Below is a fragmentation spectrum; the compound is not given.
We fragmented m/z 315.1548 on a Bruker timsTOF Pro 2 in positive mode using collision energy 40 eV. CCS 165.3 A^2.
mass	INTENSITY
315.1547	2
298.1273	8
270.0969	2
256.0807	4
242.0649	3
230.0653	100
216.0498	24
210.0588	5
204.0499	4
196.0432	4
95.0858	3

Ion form [M+H]+; neutral M computed as 315.1548 - 1.0073 = 314.1475.
Candidates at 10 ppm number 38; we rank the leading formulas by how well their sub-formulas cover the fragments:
C8H23FN8S2 +1.3 ppm, 100%
C13H17F3N6 +2.7 ppm, 100%
C15H23FN2O2S +3.5 ppm, 100%
Fragment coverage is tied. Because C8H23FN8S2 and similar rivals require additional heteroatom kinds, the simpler C13H17F3N6 is chosen (+2.7 ppm; RDBE 7).
Explaining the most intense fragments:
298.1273 C13H15F3N5+, loss of ammonia (H3N)
256.0807 C10H9F3N5+, loss of C3H9N
230.0653 C8H7F3N5+, loss of C5H11N
216.0498 C7H5F3N5+, loss of C6H13N
210.0588 C8H6F2N5+, loss of C5H12FN
204.0499 C6H5F3N5+, loss of C7H13N
196.0432 C7H4F2N5+, loss of C6H14FN
Fragment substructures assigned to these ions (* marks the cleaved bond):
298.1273 *CC1CN(c2nc(C(F)(F)F)nc3[nH]cnc23)CCC1C
256.0807 *C(C)CCN(*)c1nc(C(F)(F)F)nc2[nH]cnc12
204.0499 *N(*)c1nc(C(F)(F)F)nc2[nH]cnc12
Spectrum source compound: c1(C(F)(F)F)nc(N2CCC(C)C(CN)C2)c2nc[nH]c2n1, C13H17F3N6.
